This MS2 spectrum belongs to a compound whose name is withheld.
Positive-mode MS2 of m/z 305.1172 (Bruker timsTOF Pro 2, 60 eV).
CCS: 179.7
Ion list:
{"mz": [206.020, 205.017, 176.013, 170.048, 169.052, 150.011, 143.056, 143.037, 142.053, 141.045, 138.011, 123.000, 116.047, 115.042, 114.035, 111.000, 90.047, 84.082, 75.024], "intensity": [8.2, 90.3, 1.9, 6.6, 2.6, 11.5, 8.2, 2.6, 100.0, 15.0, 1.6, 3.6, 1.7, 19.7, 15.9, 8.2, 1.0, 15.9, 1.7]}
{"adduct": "[M+H]+", "formula": "C15H17ClN4O", "smiles": "NCC1CCCN1C(=O)c1ccn(-c2cccc(Cl)c2)n1", "name": "1-{1-[1-(3-chlorophenyl)-1H-pyrazole-3-carbonyl]pyrrolidin-2-yl}methanamine"}
